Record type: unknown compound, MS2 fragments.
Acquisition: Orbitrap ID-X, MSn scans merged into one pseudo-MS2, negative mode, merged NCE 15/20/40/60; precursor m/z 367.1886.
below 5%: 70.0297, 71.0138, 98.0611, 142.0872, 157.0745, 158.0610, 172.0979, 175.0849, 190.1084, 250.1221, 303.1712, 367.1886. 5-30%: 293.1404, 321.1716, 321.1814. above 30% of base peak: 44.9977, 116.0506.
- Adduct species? [M+HCOO]-
- Deduce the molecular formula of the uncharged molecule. C17H26N2O4
- Structure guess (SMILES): COCC(O)CN(CCO)CC(O)Cn1ccc2ccccc21
- Compound: 1-[(2-HYDROXY-3-METHOXYPROPYL)(2-HYDROXYETHYL)AMINO]-3-(1H-INDOL-1-YL)PROPAN-2-OL
